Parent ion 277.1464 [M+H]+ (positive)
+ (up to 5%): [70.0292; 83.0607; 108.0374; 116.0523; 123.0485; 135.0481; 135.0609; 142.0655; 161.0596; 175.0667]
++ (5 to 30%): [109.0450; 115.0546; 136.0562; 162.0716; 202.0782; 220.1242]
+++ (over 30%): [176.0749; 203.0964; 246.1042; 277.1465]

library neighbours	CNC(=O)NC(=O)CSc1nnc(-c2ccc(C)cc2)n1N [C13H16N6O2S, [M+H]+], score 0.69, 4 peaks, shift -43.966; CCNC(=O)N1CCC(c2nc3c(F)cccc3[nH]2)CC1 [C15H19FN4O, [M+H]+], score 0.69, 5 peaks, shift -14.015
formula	C14H17FN4O
fragments	246.1042 C13H13FN3O+, 220.1242 C12H15FN3+, 202.0782 C11H9FN3+, 176.0749 C10H9FN2+, 136.0562 C8H7FN+
diagnostic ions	109.0450 = fluorobenzyl
rdbe	8
smiles	CNC(=O)NC(C)c1ccc(-n2ccnc2C)c(F)c1
instrument	Bruker timsTOF Pro 2
collision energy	stepped 20/40/60 eV
ccs	167.9
